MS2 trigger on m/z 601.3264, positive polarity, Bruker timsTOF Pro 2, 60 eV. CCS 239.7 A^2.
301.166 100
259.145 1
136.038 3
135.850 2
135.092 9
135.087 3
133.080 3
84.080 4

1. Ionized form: [2M+H]+
2. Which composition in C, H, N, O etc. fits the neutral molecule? C16H20N4O2
3. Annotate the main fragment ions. 301.166 C16H21N4O2+, 135.092 C8H11N2+, 84.080 C5H10N+
4. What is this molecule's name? 2-hydroxy-N-({5H,6H,7H,8H-imidazo[1,2-a]pyridin-6-yl}methyl)-N,6-dimethylpyridine-4-carboxamide
5. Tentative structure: Cc1cc(C(=O)N(C)CC2CCc3nccn3C2)cc(O)n1
